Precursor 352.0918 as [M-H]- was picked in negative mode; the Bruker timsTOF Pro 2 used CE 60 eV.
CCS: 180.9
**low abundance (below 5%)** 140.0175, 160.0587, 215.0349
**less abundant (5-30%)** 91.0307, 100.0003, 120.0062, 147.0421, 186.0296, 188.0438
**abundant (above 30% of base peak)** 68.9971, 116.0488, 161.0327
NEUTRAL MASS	353.0987
FORMULA	C16H14F3N3O3
SMILES	O=C(O)C(Cc1ccccc1)NC(=O)c1cc(C)nc(C(F)(F)F)n1
